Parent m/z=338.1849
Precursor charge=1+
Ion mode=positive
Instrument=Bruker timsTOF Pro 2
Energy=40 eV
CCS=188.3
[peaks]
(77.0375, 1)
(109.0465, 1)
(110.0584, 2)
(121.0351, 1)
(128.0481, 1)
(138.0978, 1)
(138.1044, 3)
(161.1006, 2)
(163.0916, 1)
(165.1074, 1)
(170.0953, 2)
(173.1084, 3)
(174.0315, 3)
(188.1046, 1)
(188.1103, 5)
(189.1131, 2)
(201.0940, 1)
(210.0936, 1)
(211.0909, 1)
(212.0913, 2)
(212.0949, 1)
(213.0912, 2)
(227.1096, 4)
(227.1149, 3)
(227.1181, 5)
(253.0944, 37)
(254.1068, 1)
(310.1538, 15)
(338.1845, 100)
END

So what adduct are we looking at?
[M+Na]+
What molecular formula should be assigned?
C18H25N3O2
Tentative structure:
O=C(NCC1CCC1)NC(CN1CCCC1=O)c1ccccc1
